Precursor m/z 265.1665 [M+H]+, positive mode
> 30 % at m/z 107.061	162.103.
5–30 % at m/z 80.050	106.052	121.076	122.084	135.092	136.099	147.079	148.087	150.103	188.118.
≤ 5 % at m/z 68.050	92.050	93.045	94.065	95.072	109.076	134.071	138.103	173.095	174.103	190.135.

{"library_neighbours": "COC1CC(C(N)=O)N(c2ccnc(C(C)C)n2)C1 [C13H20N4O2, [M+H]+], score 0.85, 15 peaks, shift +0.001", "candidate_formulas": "C13H20N4O2 (+2.3 ppm), C11H25N2O3P (-4.0 ppm), C13H28OS2 (+4.0 ppm), C12H25ClN2O2 (-4.7 ppm), C8H21ClN8 (+5.5 ppm); 7 CHNOPSFCl formulas within 10 ppm", "formula": "C13H20N4O2", "groups": "amide, methoxy, pyrrolidine, pyrimidine", "smiles": "CCc1cc(N2CC(OC)CC2C(N)=O)nc(C)n1", "instrument": "Bruker timsTOF Pro 2", "collision_energy": "60 eV", "ccs": "161.8"}
